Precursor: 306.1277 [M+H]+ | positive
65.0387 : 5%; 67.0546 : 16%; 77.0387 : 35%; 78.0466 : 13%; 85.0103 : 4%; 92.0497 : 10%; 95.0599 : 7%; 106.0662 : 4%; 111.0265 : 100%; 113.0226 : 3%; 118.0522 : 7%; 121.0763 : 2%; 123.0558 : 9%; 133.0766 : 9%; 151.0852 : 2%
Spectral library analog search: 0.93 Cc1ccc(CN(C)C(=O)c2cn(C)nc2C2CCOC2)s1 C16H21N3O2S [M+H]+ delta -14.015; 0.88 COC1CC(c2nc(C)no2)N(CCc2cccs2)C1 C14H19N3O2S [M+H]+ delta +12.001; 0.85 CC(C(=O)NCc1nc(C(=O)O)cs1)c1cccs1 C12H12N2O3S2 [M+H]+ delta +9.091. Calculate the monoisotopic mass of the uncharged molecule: 305.1198. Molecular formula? C15H19N3O2S. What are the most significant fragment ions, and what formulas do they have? 133.0766 C8H9N2+; 123.0558 C6H7N2O+; 118.0522 C7H6N2+; 111.0265 C6H7S+; 106.0662 C7H8N+; 95.0599 C5H7N2+; 92.0497 C6H6N+; 85.0103 C4H5S+. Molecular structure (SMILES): CC(NC(=O)c1cn(C)nc1C1CCOC1)c1cccs1. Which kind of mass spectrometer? Bruker timsTOF Pro 2. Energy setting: 60 eV. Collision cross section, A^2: 171.4.
